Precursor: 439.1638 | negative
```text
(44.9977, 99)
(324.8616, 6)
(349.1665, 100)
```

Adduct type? [M+HCOO]-
So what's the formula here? C18H23FN4O5
Name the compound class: Piperazines
Exam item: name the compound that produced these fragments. Eperezolid
Please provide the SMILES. CC(=O)NCC1CN(c2ccc(N3CCN(C(=O)CO)CC3)c(F)c2)C(=O)O1
Which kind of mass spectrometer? Orbitrap ID-X
CE: NCE 20%
